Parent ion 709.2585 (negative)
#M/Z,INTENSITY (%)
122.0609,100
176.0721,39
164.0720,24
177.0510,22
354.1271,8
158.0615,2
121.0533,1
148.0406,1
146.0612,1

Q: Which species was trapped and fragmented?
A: [2M-H]-
Q: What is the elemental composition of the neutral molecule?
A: C19H18FN3O3
Q: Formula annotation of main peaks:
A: 176.0721 C10H10NO2-, 164.0720 C9H10NO2-, 122.0609 C7H8NO-
Q: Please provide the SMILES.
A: Cc1ccc(NC(=O)CCCc2nc(-c3ccc(F)cc3)no2)c(O)c1
Q: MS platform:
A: Bruker timsTOF Pro 2
Q: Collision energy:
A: 60 eV
Q: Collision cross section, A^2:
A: 258.4
